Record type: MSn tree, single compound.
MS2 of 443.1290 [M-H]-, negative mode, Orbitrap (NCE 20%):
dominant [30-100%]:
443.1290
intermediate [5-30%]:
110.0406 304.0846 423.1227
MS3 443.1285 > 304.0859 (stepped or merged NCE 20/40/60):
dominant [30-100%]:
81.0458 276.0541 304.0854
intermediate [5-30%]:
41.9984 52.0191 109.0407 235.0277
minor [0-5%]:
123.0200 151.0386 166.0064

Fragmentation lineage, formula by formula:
C22H21ClFN4O3- -(C7H6FNO)-> C15H15ClN3O2-
Formula: C22H22ClFN4O3
Smiles: O=C(CN1CCC2(CC1)NC(=O)N(Cc1ccc(Cl)cc1)C2=O)Nc1ccccc1F
